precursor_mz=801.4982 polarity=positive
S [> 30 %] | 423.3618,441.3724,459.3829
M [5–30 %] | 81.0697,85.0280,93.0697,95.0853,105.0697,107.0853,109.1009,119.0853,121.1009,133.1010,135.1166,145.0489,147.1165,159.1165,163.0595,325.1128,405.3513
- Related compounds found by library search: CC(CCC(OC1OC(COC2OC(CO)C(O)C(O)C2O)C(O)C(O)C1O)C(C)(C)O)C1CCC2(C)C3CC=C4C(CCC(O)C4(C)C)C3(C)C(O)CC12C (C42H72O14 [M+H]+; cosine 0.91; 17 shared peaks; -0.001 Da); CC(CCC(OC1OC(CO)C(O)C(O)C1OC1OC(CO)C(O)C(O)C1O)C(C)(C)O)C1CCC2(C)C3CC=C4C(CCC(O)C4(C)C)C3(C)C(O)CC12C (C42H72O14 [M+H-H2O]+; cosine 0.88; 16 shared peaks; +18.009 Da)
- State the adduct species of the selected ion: [M+H]+
- exact_mass_neutral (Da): 800.4922
- Determine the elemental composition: C42H72O14
- Report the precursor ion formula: C42H73O14+
- Ring/double-bond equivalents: 7
- Which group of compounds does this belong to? Lipids and lipid-like molecules > Steroids and steroid derivatives > Steroidal glycosides
- Please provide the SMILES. CC(CCC(O)C(C)(C)O)C1CCC2(C)C3CC=C4C(CCC(OC5OC(COC6OC(CO)C(O)C(O)C6O)C(O)C(O)C5O)C4(C)C)C3(C)C(O)CC12C
- Compound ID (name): Mogroside II-A2
- Instrument: Orbitrap ID-X, MSn scans merged into one pseudo-MS2
- CE: NCE 15/20/40/60 merged
